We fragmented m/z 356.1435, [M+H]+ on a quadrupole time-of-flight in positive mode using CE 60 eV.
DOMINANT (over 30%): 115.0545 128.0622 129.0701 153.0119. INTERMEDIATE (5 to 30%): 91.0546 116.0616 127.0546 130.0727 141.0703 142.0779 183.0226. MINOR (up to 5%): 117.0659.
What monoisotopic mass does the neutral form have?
355.1354
Elemental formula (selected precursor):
C19H22N3O2S+
What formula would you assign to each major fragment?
153.0119 C6H5N2OS+, 142.0779 C11H10+, 141.0703 C11H9+, 129.0701 C10H9+, 128.0622 C10H8+, 127.0546 C10H7+, 115.0545 C9H7+, 91.0546 C7H7+
What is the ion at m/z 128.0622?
C10H8+
Anyone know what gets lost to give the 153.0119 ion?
C13H17NO
Substructure-indicative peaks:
91.0546 = benzyl/tropylium
Candidate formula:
C19H21N3O2S
Note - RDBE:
11
Substructures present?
urea, benzene ring, thiazole
Which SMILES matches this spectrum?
O=C(Nc1nc2c(s1)COCC2)N1Cc2ccccc2C2(CCC2)C1
